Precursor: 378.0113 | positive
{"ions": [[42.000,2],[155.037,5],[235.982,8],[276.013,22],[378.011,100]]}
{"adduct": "[M+H]+", "formula": "C15H13BrClN5", "smiles": "Clc1cnn(CC2CN(c3ncc4cc(Br)ccc4n3)C2)c1", "instrument": "Orbitrap ID-X", "collision_energy": "20% (normalized)"}
